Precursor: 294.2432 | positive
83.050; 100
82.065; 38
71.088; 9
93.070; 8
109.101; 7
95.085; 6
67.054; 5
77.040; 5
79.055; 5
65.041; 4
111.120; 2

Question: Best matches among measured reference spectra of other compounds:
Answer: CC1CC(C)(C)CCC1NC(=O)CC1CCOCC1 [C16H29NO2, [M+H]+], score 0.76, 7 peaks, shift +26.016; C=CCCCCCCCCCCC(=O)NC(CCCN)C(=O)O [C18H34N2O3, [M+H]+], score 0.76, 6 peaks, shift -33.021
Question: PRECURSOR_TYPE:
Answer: [M+H-H2O]+
Question: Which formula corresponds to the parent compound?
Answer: C18H33NO3
Question: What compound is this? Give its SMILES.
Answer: CCC(C)(C)C1CCC(CC(=O)NCC2(O)CCOC2)CC1
Question: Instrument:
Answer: Bruker timsTOF Pro 2
Question: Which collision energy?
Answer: 60 eV
Question: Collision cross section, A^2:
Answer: 181.8
